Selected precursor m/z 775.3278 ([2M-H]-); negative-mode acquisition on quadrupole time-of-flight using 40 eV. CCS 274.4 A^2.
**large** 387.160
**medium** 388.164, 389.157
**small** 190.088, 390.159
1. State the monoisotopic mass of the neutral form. 388.1666
2. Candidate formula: C20H25ClN4O2
3. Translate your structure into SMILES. CC(C)(C)c1ccc(O)c(NC(=O)c2nc(N3CCCCC3)ncc2Cl)c1
